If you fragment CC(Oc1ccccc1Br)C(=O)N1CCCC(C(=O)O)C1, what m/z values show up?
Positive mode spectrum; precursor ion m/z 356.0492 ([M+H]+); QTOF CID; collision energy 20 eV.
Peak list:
[84.081,6] "C5H10N+", [112.076,17] "C6H10NO+", [124.076,6] "C7H10NO+", [128.071,25] "C6H10NO2+", [130.087,26] "C6H12NO2+", [138.092,17] "C8H12NO+", [140.108,4] "C8H14NO+", [156.102,31] "C8H14NO2+", [166.087,100] "C9H12NO2+", [184.097,36] "C9H14NO3+", [185.105,30] "C9H15NO3+", [198.976,14] "C8H8BrO+", [282.013,3] "C12H13BrNO2+", [310.044,6] "C14H17BrNO2+", [338.038,9] "C15H17BrNO3+", [356.050,79] "C15H19BrNO4+"
